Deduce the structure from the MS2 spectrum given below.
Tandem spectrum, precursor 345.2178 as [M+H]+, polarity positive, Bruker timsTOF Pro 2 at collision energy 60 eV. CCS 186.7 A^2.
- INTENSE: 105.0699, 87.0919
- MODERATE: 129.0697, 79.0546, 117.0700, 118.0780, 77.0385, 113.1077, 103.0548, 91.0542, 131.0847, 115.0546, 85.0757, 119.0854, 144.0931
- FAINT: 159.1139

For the [M+H]+ case the neutral comes to 345.2178 - 1.0073 = 344.2105 Da.
The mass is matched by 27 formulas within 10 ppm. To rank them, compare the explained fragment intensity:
C20H28N2O3 +1.5 ppm, 100%
C18H25FN6 -5.7 ppm, 99%
C16H24N8O +9.3 ppm, 99%
m/z 159.1139 unexplained by C18H25FN6; explained by C20H28N2O3 as C7H15N2O2+.
Best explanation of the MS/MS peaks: C20H28N2O3 (+1.5 ppm, RDBE 8).
Fragment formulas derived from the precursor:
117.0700 C9H9+, loss of C11H20N2O3
113.1077 C6H13N2+, loss of C14H16O3
105.0699 C8H9+, loss of C12H20N2O3
103.0548 C8H7+, loss of C12H22N2O3
87.0919 C4H11N2+, loss of C16H18O3
79.0546 C6H7+, loss of C14H22N2O3
77.0385 C6H5+, loss of C14H24N2O3; phenyl
The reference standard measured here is 2-(cyclopropylmethoxy)-1-{4-[2-(2-methylphenyl)acetyl]piperazin-1-yl}propan-1-one, C20H28N2O3, Cc1ccccc1CC(=O)N1CCN(C(=O)C(C)OCC2CC2)CC1.
Stereo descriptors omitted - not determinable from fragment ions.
